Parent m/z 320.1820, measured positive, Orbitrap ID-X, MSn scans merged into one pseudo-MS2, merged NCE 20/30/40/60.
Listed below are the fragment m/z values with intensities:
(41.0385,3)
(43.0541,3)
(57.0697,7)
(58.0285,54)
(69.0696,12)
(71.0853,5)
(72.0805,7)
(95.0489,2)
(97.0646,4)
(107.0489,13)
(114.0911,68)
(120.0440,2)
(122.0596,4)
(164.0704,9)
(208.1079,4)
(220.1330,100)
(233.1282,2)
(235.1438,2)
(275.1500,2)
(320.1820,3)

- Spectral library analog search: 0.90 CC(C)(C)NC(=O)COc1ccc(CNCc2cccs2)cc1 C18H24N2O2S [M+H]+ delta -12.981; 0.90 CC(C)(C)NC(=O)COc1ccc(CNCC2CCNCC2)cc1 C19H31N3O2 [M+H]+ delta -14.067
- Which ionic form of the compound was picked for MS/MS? [M+H]+
- Neutral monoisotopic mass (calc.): 319.1757
- Possible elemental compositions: C9H21F4N7O (+1.1 ppm), C14H21N7O2 (-3.0 ppm), C16H24F3NO2 (-3.7 ppm), C15H30NO2PS (+3.9 ppm); 12 CHNOPSFCl formulas within 5 ppm
- So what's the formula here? C14H21N7O2
- Contained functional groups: amide; benzene ring
- What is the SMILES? CC(C)(C)NC(=O)COc1ccc(CNn2nnnc2N)cc1
